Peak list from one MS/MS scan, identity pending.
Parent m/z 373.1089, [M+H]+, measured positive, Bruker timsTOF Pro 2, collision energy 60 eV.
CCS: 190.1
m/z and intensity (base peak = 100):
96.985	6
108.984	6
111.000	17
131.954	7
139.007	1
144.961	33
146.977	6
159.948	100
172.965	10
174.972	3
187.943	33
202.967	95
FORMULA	C17H22Cl2N2O3
SMILES	COc1cc(Cl)c(Cl)cc1C(=O)N1CCN(C2CCOCC2)CC1
